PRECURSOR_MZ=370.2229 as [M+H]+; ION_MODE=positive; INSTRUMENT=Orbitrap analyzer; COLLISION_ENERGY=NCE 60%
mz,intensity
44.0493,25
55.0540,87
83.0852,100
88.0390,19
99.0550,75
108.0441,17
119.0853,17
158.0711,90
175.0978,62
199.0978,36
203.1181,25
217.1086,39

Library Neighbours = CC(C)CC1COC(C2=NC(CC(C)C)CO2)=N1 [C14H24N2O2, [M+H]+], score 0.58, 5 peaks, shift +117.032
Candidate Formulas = C17H33F2NO3S (+1.9 ppm), C20H27N5O2 (-2.3 ppm), C11H29FN9O2P (-2.6 ppm); 19 CHNOPSFCl formulas within 5 ppm
Formula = C20H27N5O2
Fragments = 217.1086 C11H13N4O+, 199.0978 C11H11N4+, 175.0978 C9H11N4+, 158.0711 C9H8N3+, 99.0550 C4H7N2O+, 83.0852 C6H11+, 55.0540 C4H7+, 44.0493 C2H6N+
Smiles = CC(CC(=O)NCc1cccnc1-n1ccnc1)NC(=O)C1CCCCC1
